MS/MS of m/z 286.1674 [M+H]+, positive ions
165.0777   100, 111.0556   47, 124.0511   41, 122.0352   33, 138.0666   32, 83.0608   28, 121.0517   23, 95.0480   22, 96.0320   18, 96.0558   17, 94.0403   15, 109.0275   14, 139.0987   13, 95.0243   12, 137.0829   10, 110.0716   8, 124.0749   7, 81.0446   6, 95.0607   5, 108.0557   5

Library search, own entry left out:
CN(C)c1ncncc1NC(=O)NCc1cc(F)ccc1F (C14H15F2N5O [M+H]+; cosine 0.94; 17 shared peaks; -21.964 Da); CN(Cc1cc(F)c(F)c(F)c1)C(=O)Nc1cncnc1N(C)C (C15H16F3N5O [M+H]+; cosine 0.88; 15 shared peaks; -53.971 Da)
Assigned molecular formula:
C15H19N5O
Degree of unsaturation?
9
SMILES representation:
CC(NC(=O)Nc1cncnc1N(C)C)c1ccccc1
Instrument:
Bruker timsTOF Pro 2
Collision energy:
60 eV
